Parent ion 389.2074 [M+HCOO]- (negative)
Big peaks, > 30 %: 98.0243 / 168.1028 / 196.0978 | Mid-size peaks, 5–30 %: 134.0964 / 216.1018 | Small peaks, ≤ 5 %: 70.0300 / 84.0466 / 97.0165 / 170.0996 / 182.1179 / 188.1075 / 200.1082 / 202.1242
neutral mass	344.2100
formula	C20H28N2O3
fragments	216.1018 C13H14NO2-, 202.1242 C13H16NO-, 196.0978 C10H14NO3-, 182.1179 C10H16NO2-, 168.1028 C9H14NO2-, 134.0964 C9H12N-, 98.0243 C4H4NO2-
smiles	Cc1cc(C)c(N2CC(C(=O)NC3(C)CCOCC3)CC2=O)c(C)c1
name	N-(4-methyloxan-4-yl)-5-oxo-1-(2,4,6-trimethylphenyl)pyrrolidine-3-carboxamide
instrument	Bruker timsTOF Pro 2
collision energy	60 eV
ccs	200.9
